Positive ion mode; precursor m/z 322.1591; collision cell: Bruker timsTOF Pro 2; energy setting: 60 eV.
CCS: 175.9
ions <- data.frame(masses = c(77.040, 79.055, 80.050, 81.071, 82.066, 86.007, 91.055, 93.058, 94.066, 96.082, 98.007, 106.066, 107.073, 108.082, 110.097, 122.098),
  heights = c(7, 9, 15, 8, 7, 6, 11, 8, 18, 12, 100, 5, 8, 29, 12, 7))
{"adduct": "[M+H]+", "neutral_mass": "321.1511", "formula": "C16H23N3O2S", "fragments": "108.082 C7H10N+; 98.007 C4H4NS+; 94.066 C6H8N+", "smiles": "C=CCOCC(=O)N(Cc1nccs1)C1CC12CCNCC2", "name": "N-{6-azaspiro[2.5]octan-1-yl}-2-(prop-2-en-1-yloxy)-N-[(1,3-thiazol-2-yl)methyl]acetamide"}
